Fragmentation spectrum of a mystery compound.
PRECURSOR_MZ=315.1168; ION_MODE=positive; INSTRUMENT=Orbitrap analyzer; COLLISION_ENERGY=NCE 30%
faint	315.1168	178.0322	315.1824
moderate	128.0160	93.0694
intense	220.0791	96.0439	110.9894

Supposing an [M+H]+ ion, M works out to 315.1168 - 1.0073 = 314.1095 Da.
Accurate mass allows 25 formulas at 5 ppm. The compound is C17H18N2O2S (+2.0 ppm, 10 rings plus double bonds).
Consistent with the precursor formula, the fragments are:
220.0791 C12H14NOS+, loss of C5H5NO
128.0160 C5H6NOS+, loss of C12H13NO
110.9894 C5H3OS+, loss of C12H16N2O
96.0439 C5H6NO+, loss of C12H13NOS
93.0694 C7H9+, loss of C10H10N2O2S
Structural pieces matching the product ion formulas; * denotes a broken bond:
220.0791 *C1CC2CCC(C1)N2C(=O)c1ccsc1
128.0160 *N(*)C(=O)c1ccsc1
110.9894 *C(=O)c1ccsc1
96.0439 *Oc1cccnc1
Assigned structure O=C(c1ccsc1)N1C2CCC1CC(Oc1cccnc1)C2; molecular formula C17H18N2O2S.
Similar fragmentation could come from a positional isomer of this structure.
